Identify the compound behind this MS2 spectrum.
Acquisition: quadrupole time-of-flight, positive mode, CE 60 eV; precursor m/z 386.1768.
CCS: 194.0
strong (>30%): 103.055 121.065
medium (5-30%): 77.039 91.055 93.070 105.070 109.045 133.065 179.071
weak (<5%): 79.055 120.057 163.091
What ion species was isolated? [M+H]+
What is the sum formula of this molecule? C22H24FNO4
Give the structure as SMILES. CC(NC(=O)C1(c2ccc(F)cc2)CCCC1)c1ccc(OCC(=O)O)cc1
